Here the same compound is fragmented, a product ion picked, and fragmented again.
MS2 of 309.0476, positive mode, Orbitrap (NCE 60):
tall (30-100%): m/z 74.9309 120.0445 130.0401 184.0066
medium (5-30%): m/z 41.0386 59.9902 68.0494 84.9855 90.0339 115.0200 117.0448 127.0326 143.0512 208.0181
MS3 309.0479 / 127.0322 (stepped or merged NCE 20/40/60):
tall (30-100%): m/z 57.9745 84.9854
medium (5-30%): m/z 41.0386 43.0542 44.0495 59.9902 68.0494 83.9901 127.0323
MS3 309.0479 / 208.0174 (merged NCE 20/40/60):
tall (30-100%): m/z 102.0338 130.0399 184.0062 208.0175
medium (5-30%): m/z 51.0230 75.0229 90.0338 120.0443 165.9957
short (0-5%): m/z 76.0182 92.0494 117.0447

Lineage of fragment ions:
C12H13N4O2S2+, minus C7H6N2O2S gives C5H7N2S+
Question: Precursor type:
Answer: [M+H]+
Question: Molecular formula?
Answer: C12H12N4O2S2
Question: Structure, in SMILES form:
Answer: CCCc1nnc(NC2=NS(=O)(=O)c3ccccc32)s1
Question: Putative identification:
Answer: N-(5-propyl-1,3,4-thiadiazol-2-yl)-1,2-benzothiazol-3-amine 1,1-dioxide
